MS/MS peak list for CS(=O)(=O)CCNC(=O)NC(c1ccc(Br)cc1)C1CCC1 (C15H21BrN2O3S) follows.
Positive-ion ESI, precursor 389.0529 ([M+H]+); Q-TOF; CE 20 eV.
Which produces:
strong (>30%): 124.043 [C3H10NO2S+]
medium (5-30%): 168.965 [C7H6Br+] 223.012 [C11H12Br+]
weak (<5%): 144.094 [C11H12+]
Ion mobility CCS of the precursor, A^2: 181.0
